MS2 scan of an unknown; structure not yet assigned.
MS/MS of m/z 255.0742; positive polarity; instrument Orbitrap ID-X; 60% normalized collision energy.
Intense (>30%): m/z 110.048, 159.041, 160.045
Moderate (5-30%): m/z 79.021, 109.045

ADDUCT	[M+Na]+
FORMULA	C12H12N2O3
SMILES	n1c(C(=O)O)ccn1-c1cc(C)ccc1OC
